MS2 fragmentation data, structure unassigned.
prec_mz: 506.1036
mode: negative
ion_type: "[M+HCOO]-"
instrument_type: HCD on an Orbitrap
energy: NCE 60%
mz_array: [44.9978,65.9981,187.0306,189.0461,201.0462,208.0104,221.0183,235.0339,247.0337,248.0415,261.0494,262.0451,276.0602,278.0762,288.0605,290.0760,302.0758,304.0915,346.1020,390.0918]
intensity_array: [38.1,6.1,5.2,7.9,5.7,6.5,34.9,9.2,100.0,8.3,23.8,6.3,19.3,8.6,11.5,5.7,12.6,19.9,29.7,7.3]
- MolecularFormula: C21H20FN3O6S
- Name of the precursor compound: Prulifloxacin
- Which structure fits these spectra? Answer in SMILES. Fc1cc2c(=O)c(C(=O)O)c3n(c2cc1N1CCN(Cc2oc(=O)oc2C)CC1)C(C)S3
